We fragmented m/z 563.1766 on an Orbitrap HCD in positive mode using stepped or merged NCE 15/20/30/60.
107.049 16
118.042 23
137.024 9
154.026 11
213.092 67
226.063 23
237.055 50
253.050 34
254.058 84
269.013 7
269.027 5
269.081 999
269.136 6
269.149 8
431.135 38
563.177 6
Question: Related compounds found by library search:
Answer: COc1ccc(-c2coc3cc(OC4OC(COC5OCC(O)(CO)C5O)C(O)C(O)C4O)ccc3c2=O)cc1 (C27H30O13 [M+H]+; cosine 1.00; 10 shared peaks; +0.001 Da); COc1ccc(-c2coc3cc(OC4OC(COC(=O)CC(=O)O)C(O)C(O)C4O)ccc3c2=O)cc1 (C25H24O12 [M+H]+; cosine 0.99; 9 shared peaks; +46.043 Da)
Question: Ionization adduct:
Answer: [M+H]+
Question: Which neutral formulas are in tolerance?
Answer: C21H36Cl2N2O11 (-0.5 ppm), C27H30O13 (+1.2 ppm), C22H31ClF4N2O8 (-2.1 ppm), C24H22N10O7 (+3.6 ppm); 348 CHNOPSFCl formulas within 5 ppm
Question: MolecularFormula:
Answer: C27H30O13
Question: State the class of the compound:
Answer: Isoflavonoids / Isoflavonoid O-glycosides
Question: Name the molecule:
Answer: Glycyroside
Question: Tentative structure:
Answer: c1oc2cc(OC3OC(CO)C(O)C(O)C3OC3OCC(O)(CO)C3O)ccc2c(=O)c1-c1ccc(OC)cc1
Question: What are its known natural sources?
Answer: Spatholobus suberectus, Glycyrrhiza uralensis
